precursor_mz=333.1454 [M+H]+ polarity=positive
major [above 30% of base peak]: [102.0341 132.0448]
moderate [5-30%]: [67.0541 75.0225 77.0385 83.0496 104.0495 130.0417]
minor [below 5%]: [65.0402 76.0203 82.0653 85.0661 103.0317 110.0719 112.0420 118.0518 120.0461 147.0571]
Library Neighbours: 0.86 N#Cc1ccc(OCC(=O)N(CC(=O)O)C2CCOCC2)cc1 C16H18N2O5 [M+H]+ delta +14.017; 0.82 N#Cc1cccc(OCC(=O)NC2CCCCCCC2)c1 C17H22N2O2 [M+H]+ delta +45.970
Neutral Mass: 332.1372
Formula: C17H20N2O5
Fragments: 132.0448 C8H6NO+, 104.0495 C7H6N+, 102.0341 C7H4N+, 83.0496 C5H7O+, 77.0385 C6H5+
Groups: carboxylic acid, amide, nitrile, benzene ring
Smiles: N#Cc1ccc(OCC(=O)N(CCC(=O)O)C2CCOCC2)cc1
Name: 3-[2-(4-cyanophenoxy)-N-(oxan-4-yl)acetamido]propanoic acid
Instrument: Bruker timsTOF Pro 2
Collision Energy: 60 eV
Ccs: 184.2
